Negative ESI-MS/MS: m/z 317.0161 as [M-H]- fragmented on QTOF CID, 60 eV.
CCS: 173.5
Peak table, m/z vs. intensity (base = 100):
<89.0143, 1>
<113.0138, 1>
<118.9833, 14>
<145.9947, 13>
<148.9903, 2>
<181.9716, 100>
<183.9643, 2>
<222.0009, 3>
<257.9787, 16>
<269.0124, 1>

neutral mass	318.0230
formula	C15H11ClN2O2S
rdbe	11
groups	amide; methoxy; benzene ring; thiazole; aryl chloride
smiles	COc1cccc(C(=O)Nc2nc3ccc(Cl)cc3s2)c1
